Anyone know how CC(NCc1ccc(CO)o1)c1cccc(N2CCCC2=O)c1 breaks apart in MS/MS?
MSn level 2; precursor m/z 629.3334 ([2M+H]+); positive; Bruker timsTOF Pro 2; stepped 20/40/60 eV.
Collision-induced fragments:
315.171   0.336 C18H23N2O3+ / 297.160   0.959 C18H21N2O2+ /
205.134   0.026 C12H17N2O+ / 188.108   1.000 C12H14NO+ /
170.097   0.022 C12H12N+ / 111.045   0.331 C6H7O2+ /
110.061   0.223 C6H8NO+ / 83.050   0.064 C5H7O+
Ion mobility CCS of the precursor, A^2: 240.7
